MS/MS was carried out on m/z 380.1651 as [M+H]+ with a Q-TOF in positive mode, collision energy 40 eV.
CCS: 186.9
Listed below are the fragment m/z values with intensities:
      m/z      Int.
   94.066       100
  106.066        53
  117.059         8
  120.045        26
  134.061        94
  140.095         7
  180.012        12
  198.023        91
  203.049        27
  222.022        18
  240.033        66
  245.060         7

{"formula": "C18H25N3O4S", "groups": "amide, benzene ring", "name": "2-[(3-tert-butyl-1,2,4-oxadiazol-5-yl)methanesulfonyl]-N-phenyl-N-(propan-2-yl)acetamide", "smiles": "CC(C)N(C(=O)CS(=O)(=O)Cc1nc(C(C)(C)C)no1)c1ccccc1"}
